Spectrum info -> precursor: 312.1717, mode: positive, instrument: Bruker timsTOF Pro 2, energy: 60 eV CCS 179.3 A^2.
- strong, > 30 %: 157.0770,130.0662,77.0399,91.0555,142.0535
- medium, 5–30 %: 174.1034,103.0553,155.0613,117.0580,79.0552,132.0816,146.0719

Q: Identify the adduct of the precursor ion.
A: [M+H]+
Q: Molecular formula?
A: C18H21N3O2
Q: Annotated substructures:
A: pyridine
Q: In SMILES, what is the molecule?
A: c1cc2c(c(-c3noc(C4CC45CCOCC5)n3)n1)CCCC2
